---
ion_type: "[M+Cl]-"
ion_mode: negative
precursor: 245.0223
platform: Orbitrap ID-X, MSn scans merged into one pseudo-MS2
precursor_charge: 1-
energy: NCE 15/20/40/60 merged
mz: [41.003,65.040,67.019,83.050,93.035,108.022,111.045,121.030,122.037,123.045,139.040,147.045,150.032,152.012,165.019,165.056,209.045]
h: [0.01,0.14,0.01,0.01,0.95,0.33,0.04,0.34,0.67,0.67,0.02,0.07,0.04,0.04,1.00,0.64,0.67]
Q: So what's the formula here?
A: C10H10O5
Q: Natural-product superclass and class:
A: Shikimates and Phenylpropanoids; Coumarins; Isocoumarins
Q: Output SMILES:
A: CC1OC(=O)c2c(O)ccc(O)c2C1O
Q: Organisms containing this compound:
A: Paraconiothyrium sporulosum
